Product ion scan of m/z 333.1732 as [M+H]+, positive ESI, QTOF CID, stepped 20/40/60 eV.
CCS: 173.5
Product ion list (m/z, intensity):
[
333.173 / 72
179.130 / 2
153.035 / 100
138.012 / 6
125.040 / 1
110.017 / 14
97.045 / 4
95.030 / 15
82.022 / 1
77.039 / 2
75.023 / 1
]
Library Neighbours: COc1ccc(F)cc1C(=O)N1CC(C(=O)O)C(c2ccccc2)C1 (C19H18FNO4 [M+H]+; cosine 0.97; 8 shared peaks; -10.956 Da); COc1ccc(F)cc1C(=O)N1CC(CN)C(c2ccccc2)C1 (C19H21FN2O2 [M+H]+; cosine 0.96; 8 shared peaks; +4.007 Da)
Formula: C17H21FN4O2
Fragments: 153.035 C8H6FO2+, 97.045 C6H6F+, 95.030 C6H4F+
Smiles: CCn1cnnc1C1CCN(C(=O)c2cc(F)ccc2OC)CC1
